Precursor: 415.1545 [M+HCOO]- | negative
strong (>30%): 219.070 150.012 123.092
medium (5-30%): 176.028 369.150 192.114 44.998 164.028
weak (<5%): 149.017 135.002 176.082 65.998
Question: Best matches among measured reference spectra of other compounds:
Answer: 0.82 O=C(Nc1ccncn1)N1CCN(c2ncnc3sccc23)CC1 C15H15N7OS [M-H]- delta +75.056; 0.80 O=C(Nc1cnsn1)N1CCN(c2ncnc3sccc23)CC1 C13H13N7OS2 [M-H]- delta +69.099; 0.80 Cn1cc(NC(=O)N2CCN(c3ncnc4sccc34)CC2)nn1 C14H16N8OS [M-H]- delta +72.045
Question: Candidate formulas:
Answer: C15H20F2N6O3 (-0.5 ppm), C25H22O3 (-1.6 ppm), C14H27FN2O6S (-2.9 ppm), C18H22N6OS (-3.5 ppm), C18H28ClN2O2P (-3.8 ppm); 47 CHNOPSFCl formulas within 5 ppm
Question: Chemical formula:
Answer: C18H22N6OS
Question: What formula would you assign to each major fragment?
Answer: 369.150 C18H21N6OS-; 219.070 C10H11N4S-; 176.028 C8H6N3S-; 150.012 C6H4N3S-; 123.092 C7H11N2-
Question: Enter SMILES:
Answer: c1csc2ncnc(N3CCN(C(=O)c4cn[nH]c4C(C)(C)C)CC3)c12
Question: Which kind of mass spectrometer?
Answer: Orbitrap ID-X
Question: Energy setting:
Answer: 60% (normalized)
